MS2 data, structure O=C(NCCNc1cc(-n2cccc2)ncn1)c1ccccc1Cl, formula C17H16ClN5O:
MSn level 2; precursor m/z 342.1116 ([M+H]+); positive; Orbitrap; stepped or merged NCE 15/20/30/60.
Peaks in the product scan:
342.1112   1000 | 138.9943   902 | 182.0366   155 | 187.0978   115 | 324.1009   91 | 161.0820   69 | 117.0445   32 | 288.1247   31 | 134.0711   22
